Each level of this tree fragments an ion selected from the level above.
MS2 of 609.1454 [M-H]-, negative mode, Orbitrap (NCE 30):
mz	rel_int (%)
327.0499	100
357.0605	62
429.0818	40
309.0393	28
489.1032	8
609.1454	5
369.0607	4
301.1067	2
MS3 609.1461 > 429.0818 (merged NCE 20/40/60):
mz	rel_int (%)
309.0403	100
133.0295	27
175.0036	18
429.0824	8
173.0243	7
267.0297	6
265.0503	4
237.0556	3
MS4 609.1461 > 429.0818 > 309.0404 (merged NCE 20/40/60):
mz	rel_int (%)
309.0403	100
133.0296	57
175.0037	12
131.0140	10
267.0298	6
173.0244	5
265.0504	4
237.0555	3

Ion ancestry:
C27H29O16- -(C6H12O6)-> C21H17O10- -(C4H8O4)-> C17H9O6-
FORMULA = C27H30O16
CLASS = Phenylpropanoids and polyketides > Flavonoids
SMILES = O=c1cc(-c2ccc(O)c(O)c2)oc2c(C3OC(CO)C(O)C(O)C3OC3OC(CO)C(O)C(O)C3O)c(O)cc(O)c12
NAME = 2''-O-beta-L-galactopyranosylorientin
REPORTED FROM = Trollius ledebouri, Cannabis sativa
